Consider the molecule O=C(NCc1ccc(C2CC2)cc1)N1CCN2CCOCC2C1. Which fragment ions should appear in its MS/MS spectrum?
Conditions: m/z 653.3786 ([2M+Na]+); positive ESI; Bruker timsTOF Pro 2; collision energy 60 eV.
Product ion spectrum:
ABUNDANT, >30%: 143.1184. LESS ABUNDANT, 5-30%: 86.0613	100.0760	131.0859	338.1851. LOW ABUNDANCE, <5%: 70.0662	145.1249.
